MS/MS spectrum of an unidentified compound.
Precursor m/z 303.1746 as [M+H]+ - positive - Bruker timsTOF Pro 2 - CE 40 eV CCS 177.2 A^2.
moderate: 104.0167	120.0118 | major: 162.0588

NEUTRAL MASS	302.1664
PRECURSOR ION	C14H27N2O3S+
FRAGMENTS	162.0588 C6H12NO2S+; 120.0118 C3H6NO2S+; 104.0167 C3H6NOS+
FORMULA	C14H26N2O3S
RDBE	3
GROUPS	amide; tertiary amine
SMILES	CC1CS(=O)(=O)CCN1CC(=O)N(C)C1CCCCC1
